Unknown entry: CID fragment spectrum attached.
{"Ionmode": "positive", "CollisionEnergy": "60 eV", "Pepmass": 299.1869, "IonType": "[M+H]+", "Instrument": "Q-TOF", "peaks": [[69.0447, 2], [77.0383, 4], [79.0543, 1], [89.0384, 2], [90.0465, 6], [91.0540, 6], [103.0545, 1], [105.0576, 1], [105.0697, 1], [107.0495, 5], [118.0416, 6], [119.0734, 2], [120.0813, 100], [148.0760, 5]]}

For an [M+H]+ ion, the uncharged species has mass 299.1869 - 1.0073 = 298.1796 Da.
Taking C17H22N4O from the 18 candidates at 10 ppm (+0.9 ppm error, RDBE 9).
The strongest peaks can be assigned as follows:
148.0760 C9H10NO+, loss of C8H13N3
120.0813 C8H10N+, loss of C9H13N3O
107.0495 C7H7O+, loss of C10H16N4
91.0540 C7H7+, loss of C10H16N4O; benzyl/tropylium
90.0465 C7H6+, loss of C10H17N4O
77.0383 C6H5+, loss of C11H18N4O; phenyl
Matched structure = 4-{[2-(1H-imidazol-2-yl)piperidin-1-yl]methyl}-N-methylbenzamide, C17H22N4O, C(=O)(NC)c1ccc(CN2CCCCC2c2ncc[nH]2)cc1
